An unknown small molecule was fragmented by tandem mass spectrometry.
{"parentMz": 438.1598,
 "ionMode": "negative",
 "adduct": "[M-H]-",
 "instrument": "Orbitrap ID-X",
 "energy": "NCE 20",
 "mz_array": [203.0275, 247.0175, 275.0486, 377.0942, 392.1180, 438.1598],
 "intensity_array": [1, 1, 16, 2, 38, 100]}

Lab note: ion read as [M-H]-, so M = 438.1598 + 1.0073 = 439.1671 Da.
Mass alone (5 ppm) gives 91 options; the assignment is C22H25N5O3S, error -1.7 ppm, RDBE 13.
Observed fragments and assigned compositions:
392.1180 C20H18N5O2S-, loss of ethanol (C2H6O)
275.0486 C13H11N2O3S-, loss of C9H13N3
Annotation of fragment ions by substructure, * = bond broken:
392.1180 *C(=O)c1[nH]c2ccc(OC)cc2c1NC(=S)N1CCN(c2ccccn2)CC1
275.0486 *C(=S)Nc1c(C(=O)OCC)[nH]c2ccc(OC)cc12
Conclusion: ETHYL 5-METHOXY-3-{[4-(PYRIDIN-2-YL)PIPERAZINE-1-CARBOTHIOYL]AMINO}-1H-INDOLE-2-CARBOXYLATE, C22H25N5O3S, C1CN(c2ccccn2)CCN1C(=S)Nc1c(C(=O)OCC)[nH]c2ccc(OC)cc12.
